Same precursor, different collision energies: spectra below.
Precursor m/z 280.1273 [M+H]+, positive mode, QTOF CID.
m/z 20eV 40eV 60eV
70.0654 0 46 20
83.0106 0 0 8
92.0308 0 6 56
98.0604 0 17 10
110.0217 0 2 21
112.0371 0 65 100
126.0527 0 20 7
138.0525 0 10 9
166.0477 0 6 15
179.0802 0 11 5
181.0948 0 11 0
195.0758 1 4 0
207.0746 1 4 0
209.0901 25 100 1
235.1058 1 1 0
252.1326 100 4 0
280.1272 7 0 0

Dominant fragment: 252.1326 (C10H17F3N3O+) at low energy, 112.0371 (C3H5F3N+) at high energy.
{"fragments": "252.1326 C10H17F3N3O+; 209.0901 C8H12F3N2O+; 181.0948 C7H12F3N2+; 179.0802 C7H10F3N2+; 166.0477 C6H7F3NO+; 138.0525 C5H7F3N+; 126.0527 C4H7F3N+; 112.0371 C3H5F3N+", "formula": "C11H16F3N3O2", "smiles": "CC1C(=O)NCCN1C1CCN(CC(F)(F)F)C1=O"}
